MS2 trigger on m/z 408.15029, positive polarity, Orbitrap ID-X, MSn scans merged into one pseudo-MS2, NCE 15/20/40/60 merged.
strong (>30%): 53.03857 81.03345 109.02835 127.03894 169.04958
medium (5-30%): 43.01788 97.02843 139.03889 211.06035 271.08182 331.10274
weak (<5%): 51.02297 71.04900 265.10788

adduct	[M+NH4]+
formula	C16H22O11
class	Carboxylic acids and derivatives
smiles	CC(=O)OCC1OC(OC(C)=O)C(OC(C)=O)C(OC(C)=O)C1OC(C)=O
name	beta-D-Glucose pentaacetate
